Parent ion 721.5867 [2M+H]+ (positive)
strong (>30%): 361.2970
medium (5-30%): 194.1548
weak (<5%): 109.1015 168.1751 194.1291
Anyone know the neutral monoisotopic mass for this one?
360.2889
Neutral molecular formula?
C21H36N4O
Assigned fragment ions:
361.2970 C21H37N4O+; 194.1548 C12H20NO+; 194.1291 C10H16N3O+; 168.1751 C11H22N+
What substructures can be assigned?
urea; pyrazole
Canonical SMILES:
Cc1nn(C)c(C)c1CCCNC(=O)N1CCCC2(CCCCC2)CC1
Instrument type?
Bruker timsTOF Pro 2
Which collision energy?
stepped 20/40/60 eV
CCS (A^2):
279.1
